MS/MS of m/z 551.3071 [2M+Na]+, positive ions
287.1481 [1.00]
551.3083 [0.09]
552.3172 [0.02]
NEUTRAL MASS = 264.1586
FORMULA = C13H20N4O2
FRAGMENTS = 287.1481 C13H20N4NaO2+
INSTRUMENT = Bruker timsTOF Pro 2
COLLISION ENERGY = 20 eV
CCS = 250.3
